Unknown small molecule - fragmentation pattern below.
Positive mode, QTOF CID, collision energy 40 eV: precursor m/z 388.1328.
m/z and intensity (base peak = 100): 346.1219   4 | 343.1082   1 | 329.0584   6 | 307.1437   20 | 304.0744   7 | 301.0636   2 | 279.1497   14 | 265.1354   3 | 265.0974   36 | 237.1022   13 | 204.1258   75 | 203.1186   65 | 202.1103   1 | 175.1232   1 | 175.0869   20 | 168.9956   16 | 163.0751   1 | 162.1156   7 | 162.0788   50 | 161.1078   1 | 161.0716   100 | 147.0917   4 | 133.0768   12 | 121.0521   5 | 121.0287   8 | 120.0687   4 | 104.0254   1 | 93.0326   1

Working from [M+H]+: M = 388.1328 - 1.0073 = 387.1255 Da.
121 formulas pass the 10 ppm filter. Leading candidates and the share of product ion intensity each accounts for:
C19H21N3O4S +0.6 ppm, 100%
C12H21N9O2S2 -1.1 ppm, 100%
C18H23ClFNO5 +1.7 ppm, 100%
C14H22ClN7O2S +2.8 ppm, 100%
Peak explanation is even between C19H21N3O4S and C12H21N9O2S2. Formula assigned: C19H21N3O4S (+0.6 ppm, RDBE 11).
With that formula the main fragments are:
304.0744 C14H14N3O3S+, loss of C5H8O
204.1258 C12H16N2O+, loss of C7H6NO3S
203.1186 C12H15N2O+, loss of C7H7NO3S
175.0869 C10H11N2O+, loss of C9H11NO3S
168.9956 C7H5O3S+, loss of C12H17N3O
162.1156 C10H14N2+, loss of C9H8NO4S
162.0788 C9H10N2O+, loss of C10H12NO3S
161.0716 C9H9N2O+, loss of C10H13NO3S
133.0768 C8H9N2+, loss of C11H13NO4S
Observed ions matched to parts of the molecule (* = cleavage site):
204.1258 *Nc1ccc2c(c1)CCC(=O)N2CCC
203.1186 *Nc1ccc2c(c1)CCC(=O)N2CCC
175.0869 *CN1C(=O)CCc2cc(N*)ccc21
168.9956 *C(=O)c1ccc(S(*)(=O)=O)cc1
The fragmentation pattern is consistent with CCCN1C(=O)CCc2cc(NS(=O)(=O)c3ccc(C(N)=O)cc3)ccc21, formula C19H21N3O4S.
